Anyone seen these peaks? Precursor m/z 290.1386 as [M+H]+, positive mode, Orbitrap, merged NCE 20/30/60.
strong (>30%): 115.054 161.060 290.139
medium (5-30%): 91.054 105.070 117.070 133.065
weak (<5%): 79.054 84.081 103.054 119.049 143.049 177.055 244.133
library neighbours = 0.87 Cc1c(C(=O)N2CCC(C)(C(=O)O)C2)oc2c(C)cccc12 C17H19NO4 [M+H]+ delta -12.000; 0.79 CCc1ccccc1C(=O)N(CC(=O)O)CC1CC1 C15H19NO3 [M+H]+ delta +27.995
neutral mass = 289.1314
candidate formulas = C16H19NO4 (-0.3 ppm), C7H21FN5O4P (-0.7 ppm), C9H16F5N5 (-4.4 ppm), C17H15N5 (-4.9 ppm); 13 CHNOPSFCl formulas within 5 ppm
formula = C16H19NO4
fragments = 161.060 C10H9O2+, 117.070 C9H9+, 115.054 C9H7+
rdbe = 8
smiles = O=C(O)C1CCCCN1C(=O)c1cccc2c1COCC2
